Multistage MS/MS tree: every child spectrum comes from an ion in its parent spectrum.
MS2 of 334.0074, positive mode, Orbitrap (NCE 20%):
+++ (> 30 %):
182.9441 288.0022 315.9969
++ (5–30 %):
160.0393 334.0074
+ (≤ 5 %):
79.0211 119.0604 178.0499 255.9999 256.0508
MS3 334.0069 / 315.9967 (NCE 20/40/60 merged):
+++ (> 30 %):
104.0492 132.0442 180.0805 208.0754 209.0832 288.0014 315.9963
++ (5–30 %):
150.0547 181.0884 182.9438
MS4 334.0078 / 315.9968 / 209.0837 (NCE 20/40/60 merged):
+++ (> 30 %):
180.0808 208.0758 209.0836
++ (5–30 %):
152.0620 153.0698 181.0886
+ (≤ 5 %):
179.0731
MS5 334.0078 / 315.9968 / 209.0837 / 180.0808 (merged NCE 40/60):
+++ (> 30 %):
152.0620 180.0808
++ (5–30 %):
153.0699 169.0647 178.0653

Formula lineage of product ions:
C15H13BrNO3+, minus H2O gives C15H11BrNO2+, minus CBrO gives C14H11NO+, minus CHO gives C13H10N+
adduct: [M+H]+
formula: C15H12BrNO3
smiles: Nc1c(CC(=O)O)cccc1C(=O)c1ccc(Br)cc1
name: Bromfenac
